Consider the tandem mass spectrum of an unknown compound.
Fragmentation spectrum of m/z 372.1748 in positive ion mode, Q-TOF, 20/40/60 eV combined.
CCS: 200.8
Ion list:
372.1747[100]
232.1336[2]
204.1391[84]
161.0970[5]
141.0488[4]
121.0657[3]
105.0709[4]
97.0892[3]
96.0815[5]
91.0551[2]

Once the [M+H]+ adduct is accounted for, M = 372.1748 - 1.0073 = 371.1675 Da.
formula_candidates=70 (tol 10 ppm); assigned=C20H25N3O2S; error=+2.1 ppm; rdbe=10
Assign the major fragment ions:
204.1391 C13H18NO+, loss of C7H8N2OS
161.0970 C11H13O+, loss of C9H13N3OS
141.0488 C6H9N2S+, loss of C14H17NO2
105.0709 C8H9+, loss of C12H17N3O2S
96.0815 C6H10N+, loss of C14H16N2O2S
Q: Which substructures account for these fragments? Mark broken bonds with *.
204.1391 *CN1CCC(Oc2ccc(C)cc2)CC1
141.0488 *Nc1nc2c(s1)CCC2
96.0815 *CN1CCC(*)CC1
The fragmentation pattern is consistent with Cc1ccc(OC2CCN(CC(=O)Nc3nc4c(s3)CCC4)CC2)cc1, formula C20H25N3O2S.
